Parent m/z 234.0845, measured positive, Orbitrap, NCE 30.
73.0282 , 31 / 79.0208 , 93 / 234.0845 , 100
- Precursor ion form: [M+Na]+
- Formula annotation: C9H13N3O3
- Resolved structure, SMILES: O=C(O)Cn1nc2n(c1=O)CCCCC2
